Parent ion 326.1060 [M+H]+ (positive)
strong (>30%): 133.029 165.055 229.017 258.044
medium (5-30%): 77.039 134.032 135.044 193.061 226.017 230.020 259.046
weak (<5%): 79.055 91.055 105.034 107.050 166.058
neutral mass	325.0984
candidate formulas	C15H19NO5S (+1.0 ppm), C15H17ClFN3O2 (-1.9 ppm), C12H23NO5S2 (-9.4 ppm); 58 CHNOPSFCl formulas within 10 ppm
formula	C15H19NO5S
precursor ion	C15H20NO5S+
fragments	258.044 C10H12NO5S+, 229.017 C9H9O5S+, 133.029 C8H5O2+
groups	carboxylic acid; methoxy; sulfonamide; benzene ring
smiles	COCc1cc(C(=O)O)cc(S(=O)(=O)N2CC=C(C)CC2)c1
instrument	Bruker timsTOF Pro 2
collision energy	20/40/60 eV combined
ccs	246.4
